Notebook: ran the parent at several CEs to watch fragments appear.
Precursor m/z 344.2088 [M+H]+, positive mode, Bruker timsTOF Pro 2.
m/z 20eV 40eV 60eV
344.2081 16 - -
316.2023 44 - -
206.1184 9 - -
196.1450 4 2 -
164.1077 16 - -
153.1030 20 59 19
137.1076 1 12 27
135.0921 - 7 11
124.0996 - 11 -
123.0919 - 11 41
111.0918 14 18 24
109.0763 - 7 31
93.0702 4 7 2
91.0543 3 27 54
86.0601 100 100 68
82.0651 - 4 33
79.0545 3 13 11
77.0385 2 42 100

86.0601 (C4H8NO+) dominates at low energy and 77.0385 (C6H5+) at high energy.
Formula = C18H25N5O2
Smiles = C#CCCC1(CCC(=O)N2CCOCC2c2c(C)nn(C)c2C)N=N1
Name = 3-[3-(but-3-yn-1-yl)-3H-diazirin-3-yl]-1-[3-(1,3,5-trimethyl-1H-pyrazol-4-yl)morpholin-4-yl]propan-1-one
